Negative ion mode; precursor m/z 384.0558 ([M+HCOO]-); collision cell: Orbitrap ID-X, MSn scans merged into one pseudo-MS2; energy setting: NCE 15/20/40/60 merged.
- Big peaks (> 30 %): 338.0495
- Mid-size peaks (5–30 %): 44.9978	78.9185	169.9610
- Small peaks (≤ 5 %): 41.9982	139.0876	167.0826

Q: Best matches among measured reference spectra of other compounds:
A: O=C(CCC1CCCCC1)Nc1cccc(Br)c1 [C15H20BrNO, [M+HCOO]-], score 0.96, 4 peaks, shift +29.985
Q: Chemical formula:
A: C14H18BrN3O2
Q: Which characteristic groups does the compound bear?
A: amide; tertiary amine; benzene ring; piperidine; aryl bromide
Q: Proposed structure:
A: NC(=O)C1CCN(CC(=O)Nc2ccc(Br)cc2)CC1
